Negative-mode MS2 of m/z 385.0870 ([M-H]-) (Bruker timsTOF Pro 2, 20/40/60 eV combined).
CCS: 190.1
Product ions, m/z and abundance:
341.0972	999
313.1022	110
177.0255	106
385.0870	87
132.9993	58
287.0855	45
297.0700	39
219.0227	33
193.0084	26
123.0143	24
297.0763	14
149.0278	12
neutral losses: CO2 (carbon dioxide) to 341.0972
formula: C19H18N2O5S
groups: carboxylic acid; amide; lactam; methoxy; thioether; benzene ring
smiles: COc1ccc(CNC(=O)c2ccc3c(c2)NC(=O)C(C)S3)cc1C(=O)O
